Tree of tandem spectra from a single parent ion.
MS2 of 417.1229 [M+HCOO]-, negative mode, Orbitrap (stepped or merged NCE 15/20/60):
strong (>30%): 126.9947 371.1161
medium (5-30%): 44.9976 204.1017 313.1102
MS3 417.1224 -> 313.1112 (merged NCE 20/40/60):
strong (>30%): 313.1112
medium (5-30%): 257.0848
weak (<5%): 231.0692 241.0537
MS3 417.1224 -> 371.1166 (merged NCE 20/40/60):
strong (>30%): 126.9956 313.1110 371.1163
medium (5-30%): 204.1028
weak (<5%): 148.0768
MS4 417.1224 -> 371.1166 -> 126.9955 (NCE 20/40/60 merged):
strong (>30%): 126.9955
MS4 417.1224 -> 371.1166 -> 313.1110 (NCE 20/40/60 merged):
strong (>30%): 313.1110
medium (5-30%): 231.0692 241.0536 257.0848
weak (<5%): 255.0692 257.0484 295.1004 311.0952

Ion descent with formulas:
C21H22ClN2O5- -(C3H4O4)-> C18H18ClN2O-
C21H22ClN2O5- -(CH2O2)-> C20H20ClN2O3- -(C14H16N2O2)-> C6H4ClO-
C21H22ClN2O5- -(CH2O2)-> C20H20ClN2O3- -(C2H2O2)-> C18H18ClN2O-
FORMULA: C20H21ClN2O3
SMILES: Cc1ccc(NC(=O)COc2ccc(Cl)cc2)cc1N1CCCCC1=O
